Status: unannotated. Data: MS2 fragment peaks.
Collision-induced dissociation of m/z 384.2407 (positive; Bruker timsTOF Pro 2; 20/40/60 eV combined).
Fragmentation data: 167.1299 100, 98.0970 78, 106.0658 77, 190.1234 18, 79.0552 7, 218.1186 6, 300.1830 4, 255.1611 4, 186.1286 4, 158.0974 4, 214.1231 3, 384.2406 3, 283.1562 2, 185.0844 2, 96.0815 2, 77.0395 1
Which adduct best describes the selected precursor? [M+H]+. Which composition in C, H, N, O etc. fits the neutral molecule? C21H29N5O2. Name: 3-methyl-N-(2-oxo-1-phenyl-2-{4-[(1H-1,2,3-triazol-1-yl)methyl]piperidin-1-yl}ethyl)butanamide. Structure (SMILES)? CC(C)CC(=O)NC(C(=O)N1CCC(Cn2ccnn2)CC1)c1ccccc1.
